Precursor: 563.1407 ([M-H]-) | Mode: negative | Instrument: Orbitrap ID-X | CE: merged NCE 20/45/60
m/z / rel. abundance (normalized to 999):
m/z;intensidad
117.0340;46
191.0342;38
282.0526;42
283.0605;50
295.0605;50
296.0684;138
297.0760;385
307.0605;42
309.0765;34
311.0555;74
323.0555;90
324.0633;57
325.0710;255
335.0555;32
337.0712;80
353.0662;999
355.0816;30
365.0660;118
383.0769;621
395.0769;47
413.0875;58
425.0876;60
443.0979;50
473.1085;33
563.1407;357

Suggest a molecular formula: C26H28O14. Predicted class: Flavonoids / Flavonoid glycosides. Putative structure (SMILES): c12c(O)c(C3OCC(O)C(O)C3O)c(O)c(C3OC(CO)C(O)C(O)C3O)c1oc(-c1ccc(O)cc1)cc2=O. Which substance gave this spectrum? Vicenin-1. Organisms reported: Passiflora incarnata, Vicia faba, Vitex polygama and others.
